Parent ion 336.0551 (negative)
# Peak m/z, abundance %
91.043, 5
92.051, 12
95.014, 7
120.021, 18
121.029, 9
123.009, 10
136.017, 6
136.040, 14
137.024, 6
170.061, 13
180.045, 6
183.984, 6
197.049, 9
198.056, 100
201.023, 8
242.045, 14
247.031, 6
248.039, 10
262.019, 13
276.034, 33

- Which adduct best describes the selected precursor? [M-H]-
- Formula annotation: C15H15NO6S
- Canonical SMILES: COc1ccc(OC)c(S(=O)(=O)Nc2cccc(C(=O)O)c2)c1
- Molecule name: 3-(2,5-dimethoxybenzenesulfonamido)benzoic acid
- Which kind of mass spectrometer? Bruker timsTOF Pro 2
- Energy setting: 40 eV
- Collision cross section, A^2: 172.6
